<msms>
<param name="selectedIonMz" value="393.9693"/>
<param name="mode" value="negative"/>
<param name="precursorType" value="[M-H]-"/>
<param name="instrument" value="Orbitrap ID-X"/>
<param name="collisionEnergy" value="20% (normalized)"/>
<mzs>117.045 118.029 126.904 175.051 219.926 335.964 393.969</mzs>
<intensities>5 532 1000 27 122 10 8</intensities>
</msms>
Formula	C14H10IN3O3
Precursor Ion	C14H9IN3O3-
Fragments	219.926 C5H3INO-, 126.904 I-, 118.029 C7H4NO-
Name	2-(2-cyanophenoxy)-N'-[(5-iodo-2-furyl)methylene]acetohydrazide
Smiles	N#Cc1ccccc1OCC(=O)NN=Cc1ccc(I)o1
